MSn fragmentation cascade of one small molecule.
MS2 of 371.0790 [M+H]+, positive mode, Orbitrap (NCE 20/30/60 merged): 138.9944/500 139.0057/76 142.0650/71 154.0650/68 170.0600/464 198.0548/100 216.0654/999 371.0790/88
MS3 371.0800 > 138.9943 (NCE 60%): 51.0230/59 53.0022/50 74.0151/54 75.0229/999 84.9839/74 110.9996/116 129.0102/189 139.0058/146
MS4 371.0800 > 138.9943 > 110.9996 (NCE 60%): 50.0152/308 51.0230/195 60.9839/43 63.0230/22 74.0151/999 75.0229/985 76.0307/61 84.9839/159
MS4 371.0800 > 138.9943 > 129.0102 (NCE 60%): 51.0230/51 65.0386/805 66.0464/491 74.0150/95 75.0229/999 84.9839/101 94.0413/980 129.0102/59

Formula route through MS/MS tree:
C19H16ClN2O4+ -(C12H12N2O3)-> C7H4ClO+ -(CO)-> C6H4Cl+
{"formula": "C19H15ClN2O4", "smiles": "O=C(NC(Cc1cc(=O)[nH]c2ccccc12)C(=O)O)c1ccc(Cl)cc1", "name": "rebamipide"}
